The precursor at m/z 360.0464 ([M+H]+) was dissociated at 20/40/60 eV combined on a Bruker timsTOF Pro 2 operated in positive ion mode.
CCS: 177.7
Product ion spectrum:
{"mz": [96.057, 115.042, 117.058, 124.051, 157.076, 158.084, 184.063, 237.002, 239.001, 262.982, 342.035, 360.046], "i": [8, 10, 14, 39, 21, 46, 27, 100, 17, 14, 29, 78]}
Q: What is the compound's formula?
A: C15H14BrN5O
Q: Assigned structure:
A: Cc1cc(C(=O)Nc2ccn(C)n2)nn1-c1ccc(Br)cc1
